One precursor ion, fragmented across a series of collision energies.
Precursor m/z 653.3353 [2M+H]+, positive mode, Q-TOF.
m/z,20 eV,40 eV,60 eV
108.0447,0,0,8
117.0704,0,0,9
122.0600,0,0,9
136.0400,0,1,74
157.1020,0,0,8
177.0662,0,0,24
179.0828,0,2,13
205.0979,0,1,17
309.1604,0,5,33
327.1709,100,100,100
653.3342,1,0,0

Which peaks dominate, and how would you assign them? 327.1709 C19H23N2O3+; 309.1604 C19H21N2O2+; 205.0979 C11H13N2O2+; 179.0828 C9H11N2O2+; 177.0662 C9H9N2O2+; 136.0400 C7H6NO2+. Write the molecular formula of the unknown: C19H22N2O3. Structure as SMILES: C(=O)(c1ccn(C)c(=O)c1)N1CCC(c2ccccc2)C(CO)C1.
